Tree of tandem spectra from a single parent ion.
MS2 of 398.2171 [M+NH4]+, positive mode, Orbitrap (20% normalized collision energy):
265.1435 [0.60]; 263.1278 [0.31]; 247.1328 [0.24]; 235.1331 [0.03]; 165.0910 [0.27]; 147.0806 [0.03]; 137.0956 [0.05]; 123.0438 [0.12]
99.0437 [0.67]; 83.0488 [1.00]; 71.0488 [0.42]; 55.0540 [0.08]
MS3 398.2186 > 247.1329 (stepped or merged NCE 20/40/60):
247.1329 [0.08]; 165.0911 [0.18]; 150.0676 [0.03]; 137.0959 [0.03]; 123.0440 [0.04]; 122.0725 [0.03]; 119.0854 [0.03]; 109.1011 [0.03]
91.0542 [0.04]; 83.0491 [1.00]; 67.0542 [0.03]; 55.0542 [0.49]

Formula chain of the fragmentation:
C20H32NO7+ -(C5H13NO4)-> C15H19O3+
1. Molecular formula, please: C20H28O7
2. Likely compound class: Lipids and lipid-like molecules > Prenol lipids > Monoterpenoids
3. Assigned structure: CC=C(C)C(=O)OC1C=C(CO)C(=O)C(OC(=O)C(C)=CCO)C1C(C)C
4. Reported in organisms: Sphaeranthus confertifolius
